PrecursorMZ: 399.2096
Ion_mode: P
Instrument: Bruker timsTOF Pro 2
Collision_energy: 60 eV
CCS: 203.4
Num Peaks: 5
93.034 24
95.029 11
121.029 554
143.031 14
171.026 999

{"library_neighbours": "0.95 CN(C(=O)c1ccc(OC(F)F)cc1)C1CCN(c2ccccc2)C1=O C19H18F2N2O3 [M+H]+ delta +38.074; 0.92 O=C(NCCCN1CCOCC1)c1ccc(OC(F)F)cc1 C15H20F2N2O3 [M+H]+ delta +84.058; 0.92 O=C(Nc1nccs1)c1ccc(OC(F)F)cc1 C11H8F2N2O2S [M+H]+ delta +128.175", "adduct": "[M+H]+", "neutral_mass": "398.2017", "formula": "C20H28F2N2O4", "fragments": "171.026 C8H5F2O2+; 121.029 C7H5O2+", "smiles": "CN(CC(=O)OC(C)(C)C)C1CCN(C(=O)c2ccc(OC(F)F)cc2)CC1"}
